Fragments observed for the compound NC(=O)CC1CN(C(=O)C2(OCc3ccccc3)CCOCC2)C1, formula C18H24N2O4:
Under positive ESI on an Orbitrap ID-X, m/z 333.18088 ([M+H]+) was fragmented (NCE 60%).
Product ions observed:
91.05405;100 = C7H7+
98.05989;13 = C5H8NO+
150.09149;9 = C9H12NO+
55.05407;7 = C4H7+
110.06000;6 = C6H8NO+
53.03843;4 = C4H5+
83.04896;4 = C5H7O+
65.03840;4 = C5H5+
82.06493;3 = C5H8N+
81.03327;2 = C5H5O+
